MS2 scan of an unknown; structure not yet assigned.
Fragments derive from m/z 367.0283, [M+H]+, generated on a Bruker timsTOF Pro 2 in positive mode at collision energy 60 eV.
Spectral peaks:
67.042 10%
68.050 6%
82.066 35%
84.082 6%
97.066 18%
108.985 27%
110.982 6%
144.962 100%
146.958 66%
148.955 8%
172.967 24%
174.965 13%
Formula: C13H16Cl2N2O4S
Smiles: NC(=O)C1(CNS(=O)(=O)c2cc(Cl)ccc2Cl)CCOCC1
